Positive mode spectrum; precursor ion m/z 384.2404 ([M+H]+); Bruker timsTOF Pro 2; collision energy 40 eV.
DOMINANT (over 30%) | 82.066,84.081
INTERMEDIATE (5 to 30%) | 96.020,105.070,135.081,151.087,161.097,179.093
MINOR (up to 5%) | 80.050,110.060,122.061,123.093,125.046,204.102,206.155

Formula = C21H29N5O2
Smiles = Cc1cccc(C)c1OC1CCN(C(=O)c2cn(C3CCNCC3)nn2)CC1
